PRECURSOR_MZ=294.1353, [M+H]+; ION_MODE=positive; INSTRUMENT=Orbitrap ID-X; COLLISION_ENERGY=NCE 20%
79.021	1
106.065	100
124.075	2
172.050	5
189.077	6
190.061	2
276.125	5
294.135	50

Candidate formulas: C10H20ClF4N3 (-0.6 ppm), C13H24FNOS2 (-1.1 ppm), C16H15N5O (+1.2 ppm), C8H16F5N5O (+1.8 ppm), C12H20FNO6 (+1.9 ppm); 10 CHNOPSFCl formulas within 5 ppm
Assigned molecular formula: C16H15N5O
Notes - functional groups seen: amide, benzene ring, pyridine
What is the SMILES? CC(NC(=O)c1cnn(-c2ccccc2)n1)c1ccccn1
